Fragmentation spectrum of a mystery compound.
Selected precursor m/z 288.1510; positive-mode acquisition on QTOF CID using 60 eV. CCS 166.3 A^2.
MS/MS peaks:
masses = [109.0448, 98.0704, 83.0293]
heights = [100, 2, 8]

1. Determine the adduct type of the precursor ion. [M+H]+
2. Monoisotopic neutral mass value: 287.1434
3. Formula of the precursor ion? C16H19FN3O+
4. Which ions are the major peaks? 109.0448 C7H6F+
5. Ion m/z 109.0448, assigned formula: C7H6F+
6. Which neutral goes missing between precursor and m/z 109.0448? C9H13N3O
7. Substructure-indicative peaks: 109.0448 = fluorobenzyl
8. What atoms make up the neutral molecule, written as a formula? C16H18FN3O
9. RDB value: 9
10. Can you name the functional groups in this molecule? amide, benzene ring, pyrazole, aryl fluoride
11. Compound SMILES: c1(F)ccccc1C1(C(=O)Nc2ccn(C)n2)CCCC1
